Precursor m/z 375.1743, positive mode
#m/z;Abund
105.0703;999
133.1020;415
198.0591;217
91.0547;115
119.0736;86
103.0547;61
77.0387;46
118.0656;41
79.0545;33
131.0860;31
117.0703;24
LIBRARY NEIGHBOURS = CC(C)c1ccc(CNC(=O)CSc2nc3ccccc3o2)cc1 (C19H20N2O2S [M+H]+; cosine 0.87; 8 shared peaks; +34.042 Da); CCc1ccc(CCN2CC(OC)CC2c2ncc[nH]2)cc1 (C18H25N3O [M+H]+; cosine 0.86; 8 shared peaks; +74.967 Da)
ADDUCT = [M+H]+
FORMULA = C20H26N2O3S
FRAGMENTS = 198.0591 C9H12NO2S+; 133.1020 C10H13+; 119.0736 C8H9N+; 118.0656 C8H8N+; 105.0703 C8H9+; 103.0547 C8H7+; 91.0547 C7H7+; 77.0387 C6H5+
NAME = N-[1-(4-ethylphenyl)ethyl]-2-[(5-methanesulfonyl-2-methylphenyl)amino]acetamide
SMILES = c1cc(C)c(NCC(=O)NC(C)c2ccc(CC)cc2)cc1S(C)(=O)=O
INSTRUMENT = Bruker timsTOF Pro 2
COLLISION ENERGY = 60 eV
CCS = 187.9
